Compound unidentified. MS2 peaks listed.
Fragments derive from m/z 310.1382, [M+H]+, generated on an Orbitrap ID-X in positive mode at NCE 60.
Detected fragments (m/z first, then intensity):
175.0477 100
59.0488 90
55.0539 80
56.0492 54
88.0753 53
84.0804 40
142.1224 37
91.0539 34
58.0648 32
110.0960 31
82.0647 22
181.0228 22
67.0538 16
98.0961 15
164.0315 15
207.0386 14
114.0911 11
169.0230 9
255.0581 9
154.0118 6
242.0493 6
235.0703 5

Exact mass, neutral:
309.1311
Formula, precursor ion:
C15H21FN3OS+
What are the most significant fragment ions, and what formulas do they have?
88.0753 C4H10NO+, 84.0804 C5H10N+, 59.0488 C3H7O+, 56.0492 C3H6N+, 55.0539 C4H7+
Looking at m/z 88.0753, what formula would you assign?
C4H10NO+
m/z 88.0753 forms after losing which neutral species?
C11H11FN2S
Diagnostic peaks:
84.0804 = tetrahydropyridinium (piperidine type)
Predicted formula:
C15H20FN3OS
How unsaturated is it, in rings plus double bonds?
7
Substructure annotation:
methoxy, tertiary amine, aniline nitrogen, benzene ring, piperidine, thiazole, aryl fluoride
Q: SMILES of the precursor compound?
COCCN1CCC(Nc2nc3cccc(F)c3s2)CC1
